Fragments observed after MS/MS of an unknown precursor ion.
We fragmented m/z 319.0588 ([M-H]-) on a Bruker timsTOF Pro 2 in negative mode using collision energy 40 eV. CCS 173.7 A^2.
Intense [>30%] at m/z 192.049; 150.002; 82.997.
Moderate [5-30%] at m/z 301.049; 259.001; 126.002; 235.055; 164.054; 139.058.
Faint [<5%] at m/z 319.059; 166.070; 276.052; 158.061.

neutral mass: 320.0653
precursor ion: C15H15N2O2S2-
fragments: 301.049 C15H13N2OS2-, 259.001 C12H7N2OS2-, 235.055 C11H11N2O2S-, 192.049 C10H10NOS-, 164.054 C9H10NS-, 150.002 C7H4NOS-, 126.002 C5H4NOS-, 82.997 C4H3S-
neutral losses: H2O (water) to 301.049
formula: C15H16N2O2S2
rdbe: 9
groups: amide, thiophene
smiles: CC1CCc2c(sc(NC(=O)c3cccs3)c2C(N)=O)C1
